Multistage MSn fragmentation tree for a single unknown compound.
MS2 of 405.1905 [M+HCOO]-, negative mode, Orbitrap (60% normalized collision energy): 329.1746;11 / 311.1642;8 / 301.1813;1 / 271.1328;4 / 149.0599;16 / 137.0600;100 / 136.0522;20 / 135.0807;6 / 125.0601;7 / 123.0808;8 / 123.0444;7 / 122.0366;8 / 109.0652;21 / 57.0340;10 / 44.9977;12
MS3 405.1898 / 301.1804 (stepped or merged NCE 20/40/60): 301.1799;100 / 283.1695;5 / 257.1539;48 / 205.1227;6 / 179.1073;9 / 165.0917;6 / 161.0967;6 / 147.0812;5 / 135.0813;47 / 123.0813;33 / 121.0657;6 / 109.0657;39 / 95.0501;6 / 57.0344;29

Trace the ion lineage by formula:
C22H29O7-, minus C3H4O4 gives C19H25O3-
Q: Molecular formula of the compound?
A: C21H28O5
Q: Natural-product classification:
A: Terpenoids / Steroids
Q: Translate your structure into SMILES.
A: CC12CCC(=O)C=C1CCC1C2C(=O)CC2(C)C1CCC2(O)C(=O)CO
Q: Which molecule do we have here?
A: cortisone
